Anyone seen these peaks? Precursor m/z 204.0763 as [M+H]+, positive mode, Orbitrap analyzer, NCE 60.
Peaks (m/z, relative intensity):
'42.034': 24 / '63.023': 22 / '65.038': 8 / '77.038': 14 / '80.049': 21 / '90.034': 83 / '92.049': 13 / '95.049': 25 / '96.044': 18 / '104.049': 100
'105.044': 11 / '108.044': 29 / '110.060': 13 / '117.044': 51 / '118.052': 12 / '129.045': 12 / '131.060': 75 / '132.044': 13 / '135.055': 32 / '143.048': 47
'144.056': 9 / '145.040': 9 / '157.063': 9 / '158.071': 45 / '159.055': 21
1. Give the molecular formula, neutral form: C10H9N3O2
2. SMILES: Cn1cc(-c2ncccc2C(=O)O)cn1
